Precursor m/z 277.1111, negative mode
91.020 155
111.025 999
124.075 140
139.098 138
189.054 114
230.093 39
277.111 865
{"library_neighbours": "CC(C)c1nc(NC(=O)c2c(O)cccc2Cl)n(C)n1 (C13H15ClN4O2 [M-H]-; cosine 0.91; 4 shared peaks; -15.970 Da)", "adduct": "[M-H]-", "neutral_mass": "278.1179", "formula": "C13H15FN4O2", "smiles": "CC(C)c1nc(NC(=O)c2c(O)cccc2F)n(C)n1", "instrument": "Bruker timsTOF Pro 2", "collision_energy": "stepped 20/40/60 eV", "ccs": "167.0"}
